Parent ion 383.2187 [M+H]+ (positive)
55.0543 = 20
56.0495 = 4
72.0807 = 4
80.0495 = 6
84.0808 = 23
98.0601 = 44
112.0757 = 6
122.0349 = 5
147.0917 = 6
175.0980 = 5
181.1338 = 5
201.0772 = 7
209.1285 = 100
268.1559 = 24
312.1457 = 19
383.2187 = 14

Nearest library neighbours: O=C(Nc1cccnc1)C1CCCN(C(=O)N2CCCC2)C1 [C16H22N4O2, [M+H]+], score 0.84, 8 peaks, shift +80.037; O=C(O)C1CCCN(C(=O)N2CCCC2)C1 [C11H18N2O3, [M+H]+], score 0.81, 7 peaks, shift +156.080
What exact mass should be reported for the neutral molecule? 382.2117
Proposed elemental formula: C20H26N6O2
What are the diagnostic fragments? 84.0808 = tetrahydropyridinium (piperidine type)
Best-matching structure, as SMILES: O=C(Nc1cnn(Cc2ccncc2)c1)C1CCCN(C(=O)N2CCCC2)C1
Instrument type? Orbitrap ID-X
Collision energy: merged NCE 20/30/60
